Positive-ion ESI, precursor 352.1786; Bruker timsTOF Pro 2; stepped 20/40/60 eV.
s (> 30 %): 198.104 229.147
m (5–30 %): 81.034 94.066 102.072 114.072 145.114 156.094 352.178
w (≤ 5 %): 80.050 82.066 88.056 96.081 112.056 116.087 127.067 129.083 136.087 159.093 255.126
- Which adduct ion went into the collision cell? [M+H]+
- Assigned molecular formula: C16H22FN5O3
- Report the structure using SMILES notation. Cc1nc(CN2CC(F)CC2CN(C)C(=O)NCc2ccoc2)no1
